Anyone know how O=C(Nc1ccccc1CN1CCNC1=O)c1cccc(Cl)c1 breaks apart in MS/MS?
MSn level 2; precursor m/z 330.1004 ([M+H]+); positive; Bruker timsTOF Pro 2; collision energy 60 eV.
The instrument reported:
74.015 35 C6H2+
75.023 110 C6H3+
77.039 130 C6H5+
78.034 20
91.055 29 C7H7+
99.056 31 C4H7N2O+
104.050 128 C7H6N+
106.066 33 C7H8N+
111.000 999 C6H4Cl+
125.016 36 C7H6Cl+
132.045 475 C8H6NO+
138.995 473 C7H4ClO+
180.082 36 C13H10N+
193.089 26 C14H11N+
